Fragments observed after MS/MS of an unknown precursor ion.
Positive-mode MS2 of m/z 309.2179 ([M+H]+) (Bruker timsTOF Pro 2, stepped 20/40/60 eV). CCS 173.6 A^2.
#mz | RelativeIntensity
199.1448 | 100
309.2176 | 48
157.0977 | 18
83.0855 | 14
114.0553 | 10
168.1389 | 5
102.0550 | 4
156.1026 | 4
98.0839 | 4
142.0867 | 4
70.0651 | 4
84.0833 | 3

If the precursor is [M+H]+, then M = 309.2179 - 1.0073 = 308.2106 Da.
Formula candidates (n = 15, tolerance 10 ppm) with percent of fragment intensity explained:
C10H28N8OS -0.2 ppm, 77%
C17H28N2O3 +2.0 ppm, 98%
C11H29N6O2P +5.4 ppm, 98%
C10H25FN8O2 +7.1 ppm, 98%
Tied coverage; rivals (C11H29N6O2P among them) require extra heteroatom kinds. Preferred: C17H28N2O3, +2.0 ppm, RDBE 5.
Interpretation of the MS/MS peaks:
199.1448 C10H19N2O2+, loss of C7H10O
168.1389 C10H18NO+, loss of C7H11NO2
157.0977 C7H13N2O2+, loss of C10H16O
156.1026 C8H14NO2+, loss of C9H15NO
114.0553 C5H8NO2+, loss of C12H21NO
102.0550 C4H8NO2+, loss of C13H21NO
83.0855 C6H11+, loss of C11H18N2O3
Pieces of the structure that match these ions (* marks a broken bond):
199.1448 *N1CCCN(C2CC(C)OC2=O)CC1
114.0553 *N(*)C1CC(C)OC1=O
83.0855 *CC1CCCC1
The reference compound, C1CCN(C2CC(C)OC2=O)CCN1C(=O)CC1CCCC1, has the formula C17H28N2O3.
Isomeric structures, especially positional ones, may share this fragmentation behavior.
